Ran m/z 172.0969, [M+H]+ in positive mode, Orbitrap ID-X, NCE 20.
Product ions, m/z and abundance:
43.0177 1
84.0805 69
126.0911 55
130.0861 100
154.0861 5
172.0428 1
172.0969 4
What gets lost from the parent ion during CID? H2O (water) to 154.0861, C2H2O (ketene) to 130.0861, CH2O2 (formic acid (or H2O + CO)) to 126.0911
Which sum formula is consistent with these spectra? C8H13NO3
Proposed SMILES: CC(=O)N1CCCCC1C(=O)O
